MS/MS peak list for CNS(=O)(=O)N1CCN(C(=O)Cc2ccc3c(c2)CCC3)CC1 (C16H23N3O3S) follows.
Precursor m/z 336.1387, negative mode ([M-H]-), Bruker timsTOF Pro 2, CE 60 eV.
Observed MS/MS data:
mz = [63.9624, 64.9700, 78.9734, 79.9813, 92.9890, 93.9970, 108.0125, 109.0078, 131.0868, 135.0224, 155.0488, 156.0572, 157.0656, 178.0651]
I = [20, 17, 25, 4, 100, 65, 6, 52, 2, 5, 7, 2, 77, 44]
ion = ["O2S-", "HO2S-", "HNO2S-", "H2NO2S-", "CH3NO2S-", "CH4NO2S-", "C2H6NO2S-", "CH5N2O2S-", "C10H11-", "C3H7N2O2S-", "", "", "C11H9O-", "C5H12N3O2S-"]
CCS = 186.6
